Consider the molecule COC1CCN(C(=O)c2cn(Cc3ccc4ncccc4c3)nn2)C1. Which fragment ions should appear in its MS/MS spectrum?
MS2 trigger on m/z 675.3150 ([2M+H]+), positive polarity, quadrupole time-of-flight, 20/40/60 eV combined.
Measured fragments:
ABUNDANT, 30-100%	142.066 [C10H8N+]	338.162 [C18H20N5O2+]
LESS ABUNDANT, 5-30%	100.040 [C4H6NO2+]	128.071 [C6H10NO2+]	209.071	211.087	310.155
